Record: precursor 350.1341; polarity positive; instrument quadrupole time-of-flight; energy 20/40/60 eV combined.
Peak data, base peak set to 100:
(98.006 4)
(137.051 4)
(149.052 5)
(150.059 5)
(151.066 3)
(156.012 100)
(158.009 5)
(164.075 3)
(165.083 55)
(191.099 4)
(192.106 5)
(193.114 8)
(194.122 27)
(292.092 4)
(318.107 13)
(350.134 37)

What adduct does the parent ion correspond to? [M+H]+
Q: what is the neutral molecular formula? C17H20FN3O2S
Report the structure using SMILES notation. CCCN1CCN(C(=O)c2csc(COC)n2)c2cc(F)ccc21
